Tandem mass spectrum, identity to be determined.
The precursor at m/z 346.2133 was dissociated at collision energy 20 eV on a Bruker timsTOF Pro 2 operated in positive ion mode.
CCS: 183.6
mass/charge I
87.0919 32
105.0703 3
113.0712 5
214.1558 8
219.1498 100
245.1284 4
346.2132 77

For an [M+H]+ ion, the uncharged species has mass 346.2133 - 1.0073 = 345.2060 Da.
26 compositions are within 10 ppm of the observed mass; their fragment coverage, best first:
C19H27N3O3 +2.3 ppm, 100%
C13H28N7O2P +5.3 ppm, 100%
C12H24FN9O2 +6.7 ppm, 100%
C14H25F2N7O -8.2 ppm, 92%
C17H26F3N3O +9.3 ppm, 92%
Result: C19H27N3O3 (+2.3 ppm, RDBE 8). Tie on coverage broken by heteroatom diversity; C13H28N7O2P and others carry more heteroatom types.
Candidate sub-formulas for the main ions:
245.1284 C14H17N2O2+, loss of C5H11NO
219.1498 C13H19N2O+, loss of C6H9NO2
214.1558 C10H20N3O2+, loss of C9H8O
113.0712 C5H9N2O+, loss of C14H19NO2
87.0919 C4H11N2+, loss of C15H17NO3
Substructure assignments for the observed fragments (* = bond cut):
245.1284 *C(=O)N1CCN(C(=O)Cc2ccccc2C)CC1
219.1498 *N1CCN(C(=O)Cc2ccccc2C)CC1
214.1558 *N1CCN(C(=O)NCC2CCCO2)CC1
87.0919 *N1CCN(*)CC1
This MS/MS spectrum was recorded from c1ccc(C)c(CC(=O)N2CCN(C(=O)NCC3CCCO3)CC2)c1, which has the formula C19H27N3O3.
